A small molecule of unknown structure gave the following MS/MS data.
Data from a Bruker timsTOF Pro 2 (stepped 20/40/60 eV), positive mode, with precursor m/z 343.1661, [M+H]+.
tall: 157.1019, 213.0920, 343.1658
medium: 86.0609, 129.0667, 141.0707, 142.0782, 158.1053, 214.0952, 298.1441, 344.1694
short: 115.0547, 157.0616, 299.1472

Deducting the [M+H]+ adduct from the precursor gives 343.1661 - 1.0073 = 342.1588 Da.
Searched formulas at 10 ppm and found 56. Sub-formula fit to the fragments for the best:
C10H24FN6O4P +2.2 ppm, 97%
C19H22N2O4 +2.5 ppm, 97%
C9H20F2N8O4 +3.7 ppm, 97%
C13H23N6O3P +5.5 ppm, 97%
Candidate C19H22N2O4 preferred (+2.5 ppm, RDBE 10); candidates such as C9H20F2N8O4 achieve the same coverage only with more heteroatom kinds.
Taking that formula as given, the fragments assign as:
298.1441 C18H20NO3+, loss of formamide (or NH3 + CO) (CH3NO)
213.0920 C14H13O2+, loss of C5H10N2O2
157.1019 C12H13+, loss of C7H10N2O4
142.0782 C11H10+, loss of C8H13N2O4
141.0707 C11H9+, loss of C8H14N2O4
129.0667 C5H9N2O2+, loss of C14H14O2
86.0609 C4H8NO+, loss of C15H15NO3
Structure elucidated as CC(C)c1cccc(-c2ccc(C(=O)N3CCOC(C(N)=O)C3)o2)c1; its formula is C19H22N2O4.
Positional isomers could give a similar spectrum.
